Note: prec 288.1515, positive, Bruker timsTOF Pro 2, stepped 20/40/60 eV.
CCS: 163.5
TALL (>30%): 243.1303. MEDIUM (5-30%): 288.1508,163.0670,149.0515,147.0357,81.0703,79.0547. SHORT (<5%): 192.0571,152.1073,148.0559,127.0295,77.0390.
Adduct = [M+H]+
Formula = C16H18FN3O
Fragments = 243.1303 C15H16FN2+; 147.0357 C8H4FN2+; 81.0703 C6H9+
Diagnostic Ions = 77.0390 = phenyl
Smiles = N#Cc1c(F)cccc1N1C(C(N)=O)CC2CCCCC21
Name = 1-(2-cyano-3-fluorophenyl)-octahydro-1H-indole-2-carboxamide
